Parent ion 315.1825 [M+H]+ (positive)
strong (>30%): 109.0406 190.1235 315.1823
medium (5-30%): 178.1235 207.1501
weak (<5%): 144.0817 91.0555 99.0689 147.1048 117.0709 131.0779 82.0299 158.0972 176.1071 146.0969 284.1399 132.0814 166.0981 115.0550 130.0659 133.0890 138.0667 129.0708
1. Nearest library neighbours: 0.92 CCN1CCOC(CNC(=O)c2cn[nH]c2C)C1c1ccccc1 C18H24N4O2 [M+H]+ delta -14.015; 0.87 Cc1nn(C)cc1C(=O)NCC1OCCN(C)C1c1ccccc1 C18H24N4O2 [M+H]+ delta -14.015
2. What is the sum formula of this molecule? C17H22N4O2
3. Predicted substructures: amide, tertiary amine, benzene ring, morpholine, pyrazole
4. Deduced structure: Cc1[nH]ncc1C(=O)NCC1OCCN(C)C1c1ccccc1
5. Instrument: Bruker timsTOF Pro 2
6. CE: 20/40/60 eV combined
7. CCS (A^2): 179.0
